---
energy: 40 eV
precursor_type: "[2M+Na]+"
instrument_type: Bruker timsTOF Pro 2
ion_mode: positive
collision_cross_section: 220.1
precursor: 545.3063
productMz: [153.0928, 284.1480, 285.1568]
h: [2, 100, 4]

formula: C13H19N5O
fragments: 284.1480 C13H19N5NaO+
rdbe: 7
